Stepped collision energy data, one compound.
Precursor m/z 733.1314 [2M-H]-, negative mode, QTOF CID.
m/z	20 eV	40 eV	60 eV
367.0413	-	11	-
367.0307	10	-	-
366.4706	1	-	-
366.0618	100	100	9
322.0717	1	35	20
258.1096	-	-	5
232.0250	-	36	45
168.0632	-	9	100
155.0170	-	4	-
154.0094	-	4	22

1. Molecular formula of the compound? C17H15F2NO4S
2. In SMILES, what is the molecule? O=C(O)c1cc(S(=O)(=O)N2CCCc3c(F)cc(F)cc32)ccc1C
3. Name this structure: 5-[(5,7-difluoro-1,2,3,4-tetrahydroquinolin-1-yl)sulfonyl]-2-methylbenzoic acid
